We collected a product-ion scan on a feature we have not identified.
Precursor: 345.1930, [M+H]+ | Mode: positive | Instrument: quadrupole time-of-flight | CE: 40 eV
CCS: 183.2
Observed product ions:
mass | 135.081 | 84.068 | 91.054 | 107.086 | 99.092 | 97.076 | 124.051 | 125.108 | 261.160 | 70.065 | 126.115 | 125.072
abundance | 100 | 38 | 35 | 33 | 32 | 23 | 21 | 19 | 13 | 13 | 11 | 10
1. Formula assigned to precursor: C18H25N4O3+
2. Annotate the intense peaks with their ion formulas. 135.081 C9H11O+; 91.054 C7H7+; 84.068 C4H8N2+
3. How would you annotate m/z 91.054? C7H7+
4. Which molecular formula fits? C18H24N4O3
5. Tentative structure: Cc1ccc(OC(C)C(=O)N2CCN(Cc3noc(C)n3)CC2)cc1
